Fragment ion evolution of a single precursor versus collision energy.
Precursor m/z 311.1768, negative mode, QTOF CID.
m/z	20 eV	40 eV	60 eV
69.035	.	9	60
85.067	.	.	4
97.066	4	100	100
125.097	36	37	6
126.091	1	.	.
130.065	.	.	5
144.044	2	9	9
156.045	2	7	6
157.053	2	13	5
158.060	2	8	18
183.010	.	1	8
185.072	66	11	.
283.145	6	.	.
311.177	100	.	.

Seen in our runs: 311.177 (C19H23N2O2-) tops the low-energy scan, 97.066 (C6H9O-) tops the high-energy scan.
Adduct	[M-H]-
Fragments	185.072 C11H9N2O-, 158.060 C10H8NO-, 157.053 C10H7NO-, 125.097 C8H13O-, 97.066 C6H9O-, 69.035 C4H5O-
Formula	C19H24N2O2
Smiles	O=c1[nH]cc(CNCC2(C3(O)CCC3)CCC2)c2ccccc12
